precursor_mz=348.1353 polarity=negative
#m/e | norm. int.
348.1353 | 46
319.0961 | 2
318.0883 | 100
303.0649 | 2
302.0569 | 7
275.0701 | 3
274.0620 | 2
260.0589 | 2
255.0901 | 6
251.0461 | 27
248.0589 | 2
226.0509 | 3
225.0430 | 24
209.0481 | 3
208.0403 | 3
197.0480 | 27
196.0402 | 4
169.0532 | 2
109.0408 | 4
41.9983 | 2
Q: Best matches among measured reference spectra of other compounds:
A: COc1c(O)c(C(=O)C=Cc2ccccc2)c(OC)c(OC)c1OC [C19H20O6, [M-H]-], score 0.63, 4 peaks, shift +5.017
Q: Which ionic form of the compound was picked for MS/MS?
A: [M-H]-
Q: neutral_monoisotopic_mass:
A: 349.1426
Q: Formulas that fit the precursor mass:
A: C20H19N3O3 (-0.2 ppm), C12H23N5O5S (+1.7 ppm), C14H25Cl2N5O (-3.0 ppm), C15H19F4N3O2 (+3.5 ppm); 31 CHNOPSFCl formulas within 5 ppm
Q: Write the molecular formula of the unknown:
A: C20H19N3O3
Q: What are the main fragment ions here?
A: 318.0883 C18H12N3O3-, 225.0430 C13H7NO3-, 197.0480 C12H7NO2-
Q: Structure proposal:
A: CCOc1ccc(C(=O)Nc2ccc(Oc3ccc(C)nn3)cc2)cc1
Q: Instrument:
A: Orbitrap ID-X, MSn scans merged into one pseudo-MS2
Q: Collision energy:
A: NCE 20/40/45/60 merged
